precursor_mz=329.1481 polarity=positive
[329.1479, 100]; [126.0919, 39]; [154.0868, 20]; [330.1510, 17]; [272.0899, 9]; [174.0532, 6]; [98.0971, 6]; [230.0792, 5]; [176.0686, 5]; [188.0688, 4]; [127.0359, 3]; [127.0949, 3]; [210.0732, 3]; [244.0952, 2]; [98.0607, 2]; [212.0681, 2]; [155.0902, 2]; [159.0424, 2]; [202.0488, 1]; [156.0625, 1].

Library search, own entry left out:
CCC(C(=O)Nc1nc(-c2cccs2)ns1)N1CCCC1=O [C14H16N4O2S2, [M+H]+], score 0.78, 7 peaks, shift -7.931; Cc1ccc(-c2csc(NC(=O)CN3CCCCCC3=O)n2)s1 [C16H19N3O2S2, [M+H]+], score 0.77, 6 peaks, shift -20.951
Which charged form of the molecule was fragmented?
[M+H]+
Formula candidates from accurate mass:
C12H29N2O2PS2 (+0.1 ppm), C16H19F3N2O2 (+2.9 ppm), C13H26ClFN2O2S (+6.3 ppm), C12H26Cl2N4O2 (-7.5 ppm), C13H20N4O6 (+7.7 ppm); 50 CHNOPSFCl formulas within 10 ppm
What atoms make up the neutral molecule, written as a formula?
C16H19F3N2O2
What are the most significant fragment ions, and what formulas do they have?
272.0899 C13H13F3NO2+, 174.0532 C8H7F3N+, 154.0868 C8H12NO2+, 126.0919 C7H12NO+, 98.0971 C6H12N+
Equivalents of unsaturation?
7
Which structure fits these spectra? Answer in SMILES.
N(C(=O)C1CCC(=O)N(CC)C1)c1ccc(C)c(C(F)(F)F)c1
Which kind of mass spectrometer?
Bruker timsTOF Pro 2
Collision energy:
20/40/60 eV combined
CCS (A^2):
179.9
